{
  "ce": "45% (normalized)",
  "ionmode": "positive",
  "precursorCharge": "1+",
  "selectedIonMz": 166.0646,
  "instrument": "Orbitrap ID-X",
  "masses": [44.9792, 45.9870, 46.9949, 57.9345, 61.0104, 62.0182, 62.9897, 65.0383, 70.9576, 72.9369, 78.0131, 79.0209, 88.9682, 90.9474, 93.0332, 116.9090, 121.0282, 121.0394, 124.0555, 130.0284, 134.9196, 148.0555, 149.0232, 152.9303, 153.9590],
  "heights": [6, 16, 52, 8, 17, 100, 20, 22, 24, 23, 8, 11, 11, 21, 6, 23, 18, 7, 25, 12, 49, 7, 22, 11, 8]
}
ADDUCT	[M+H-2H2O]+
CANDIDATE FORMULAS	C12H11NO2 (-2.6 ppm), C7H11F4NO (+3.9 ppm), C4H13ClFN5O (-4.0 ppm); 4 CHNOPSFCl formulas within 5 ppm
FORMULA	C12H11NO2
PRECURSOR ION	C12H8N+
